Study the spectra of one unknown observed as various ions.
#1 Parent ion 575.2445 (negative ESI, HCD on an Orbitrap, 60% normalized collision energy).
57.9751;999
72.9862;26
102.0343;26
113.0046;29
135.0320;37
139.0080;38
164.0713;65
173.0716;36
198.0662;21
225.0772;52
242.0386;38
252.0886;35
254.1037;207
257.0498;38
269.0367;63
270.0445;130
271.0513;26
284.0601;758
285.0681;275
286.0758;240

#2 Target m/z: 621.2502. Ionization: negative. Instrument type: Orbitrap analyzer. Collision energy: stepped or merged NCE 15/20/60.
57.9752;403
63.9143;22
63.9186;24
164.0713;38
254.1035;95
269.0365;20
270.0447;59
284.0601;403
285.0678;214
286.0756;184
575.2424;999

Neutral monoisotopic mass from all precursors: 576.2518 from 575.2445 as [M-H]-; 576.2520 from 621.2502 as [M+HCOO]-.
What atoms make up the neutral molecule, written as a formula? C30H36N6O4S
Annotate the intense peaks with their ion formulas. from the [M+HCOO]- precursor, 575.2424 C30H35N6O4S-; 164.0713 C9H10NO2-
Compound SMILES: c1(SCCCCCCCC(=O)Nc2cccc(C(=O)OCC)c2)nnc(Cc2nn(C)c(=O)c3ccccc23)n1C
Identify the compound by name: IL-15-IN-1
